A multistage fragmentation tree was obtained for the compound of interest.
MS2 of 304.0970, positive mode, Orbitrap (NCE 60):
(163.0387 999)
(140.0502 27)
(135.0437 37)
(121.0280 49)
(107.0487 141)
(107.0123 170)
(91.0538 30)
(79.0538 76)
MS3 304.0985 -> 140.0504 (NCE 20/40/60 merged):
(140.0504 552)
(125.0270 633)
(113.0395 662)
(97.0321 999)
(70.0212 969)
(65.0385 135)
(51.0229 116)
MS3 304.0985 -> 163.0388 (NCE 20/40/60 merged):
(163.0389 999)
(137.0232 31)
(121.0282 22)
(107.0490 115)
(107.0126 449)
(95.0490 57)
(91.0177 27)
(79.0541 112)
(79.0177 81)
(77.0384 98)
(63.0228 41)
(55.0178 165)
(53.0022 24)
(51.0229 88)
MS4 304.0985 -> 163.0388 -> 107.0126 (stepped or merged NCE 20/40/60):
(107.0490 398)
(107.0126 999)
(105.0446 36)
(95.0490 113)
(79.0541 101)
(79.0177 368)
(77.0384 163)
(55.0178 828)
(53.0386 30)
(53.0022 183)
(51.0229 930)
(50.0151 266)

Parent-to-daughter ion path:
C16H15FNO4+ -(C9H8O3)-> C7H7FNO+
C16H15FNO4+ -(C7H8FNO)-> C9H7O3+ -(C3H4O)-> C6H3O2+
Adduct: [M+H]+
Formula: C16H14FNO4
Smiles: COc1cc(NC(=O)c2cccc3c2OCCO3)ccc1F
Name: N-(4-fluoro-3-methoxyphenyl)-2,3-dihydro-1,4-benzodioxine-5-carboxamide
